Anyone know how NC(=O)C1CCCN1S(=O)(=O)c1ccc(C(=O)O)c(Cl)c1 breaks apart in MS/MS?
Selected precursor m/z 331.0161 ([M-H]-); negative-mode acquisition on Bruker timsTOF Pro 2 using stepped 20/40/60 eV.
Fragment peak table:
223.0647 : 100.0 / 126.0115 : 34.9 /
174.9625 : 17.9 / 111.0009 : 8.2 /
195.0331 : 2.2
